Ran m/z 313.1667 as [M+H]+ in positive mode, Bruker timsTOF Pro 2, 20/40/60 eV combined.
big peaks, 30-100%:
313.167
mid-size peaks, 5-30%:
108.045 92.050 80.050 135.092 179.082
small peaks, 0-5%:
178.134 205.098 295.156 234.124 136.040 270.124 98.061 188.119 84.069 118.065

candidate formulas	C10H20N10S (+0.4 ppm), C17H20N4O2 (+2.6 ppm), C14H24N4O2S (-8.2 ppm), C10H25FN6S2 (+9.0 ppm); 31 CHNOPSFCl formulas within 10 ppm
formula	C17H20N4O2
fragments	108.045 C6H6NO+, 92.050 C6H6N+, 80.050 C5H6N+
groups	amide; tertiary amine; pyridine; piperazine
smiles	O=C(c1cc(C2CC2)no1)N1CCN(Cc2ccccn2)CC1
